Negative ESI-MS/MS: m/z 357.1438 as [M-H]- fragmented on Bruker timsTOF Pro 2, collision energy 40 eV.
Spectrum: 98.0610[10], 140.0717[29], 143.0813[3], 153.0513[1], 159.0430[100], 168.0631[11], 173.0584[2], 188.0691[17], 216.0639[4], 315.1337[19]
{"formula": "C17H21F3N2O3", "smiles": "CC(=O)N1CCCC(O)(C(=O)NCc2ccc(C(F)(F)F)cc2C)C1"}
